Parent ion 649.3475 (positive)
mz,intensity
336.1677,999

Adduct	[2M+Na]+
Formula	C18H23N3O2
Fragments	336.1677 C18H23N3NaO2+
Instrument	Bruker timsTOF Pro 2
Collision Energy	60 eV
Ccs	265.0
